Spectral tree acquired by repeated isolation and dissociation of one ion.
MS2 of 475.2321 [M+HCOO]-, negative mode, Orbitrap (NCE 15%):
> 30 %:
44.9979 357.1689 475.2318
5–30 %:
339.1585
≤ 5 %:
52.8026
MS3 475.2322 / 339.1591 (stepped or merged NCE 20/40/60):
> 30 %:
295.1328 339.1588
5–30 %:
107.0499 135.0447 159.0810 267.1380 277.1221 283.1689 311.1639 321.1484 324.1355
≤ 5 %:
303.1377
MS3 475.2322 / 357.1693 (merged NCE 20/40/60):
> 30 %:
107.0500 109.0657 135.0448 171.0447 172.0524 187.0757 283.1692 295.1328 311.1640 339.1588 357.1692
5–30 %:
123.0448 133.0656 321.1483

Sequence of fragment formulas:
C26H35O8-, minus C5H12O4 gives C21H23O4-
C26H35O8-, minus C5H10O3 gives C21H25O5-
Q: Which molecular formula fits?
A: C25H34O6
Q: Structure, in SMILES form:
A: CCCC1OC2CC3C4CCC5=CC(=O)C=CC5(C)C4C(O)CC3(C)C2(C(=O)CO)O1
Q: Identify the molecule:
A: budesonide
